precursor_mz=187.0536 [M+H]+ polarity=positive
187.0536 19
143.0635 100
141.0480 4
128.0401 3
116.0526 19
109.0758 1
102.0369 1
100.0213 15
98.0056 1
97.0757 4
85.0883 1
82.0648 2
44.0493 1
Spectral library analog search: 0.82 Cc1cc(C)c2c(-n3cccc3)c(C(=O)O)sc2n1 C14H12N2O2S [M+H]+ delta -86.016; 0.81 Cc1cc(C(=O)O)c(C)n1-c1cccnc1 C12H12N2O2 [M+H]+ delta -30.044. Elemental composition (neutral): C7H10N2O2S. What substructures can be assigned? carboxylic acid, tertiary amine, thiazole. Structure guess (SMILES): n1cscc1C(C(=O)O)N(C)C. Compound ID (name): 2-(dimethylamino)-2-(1,3-thiazol-4-yl)acetic acid. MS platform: Orbitrap ID-X. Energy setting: NCE 15%.
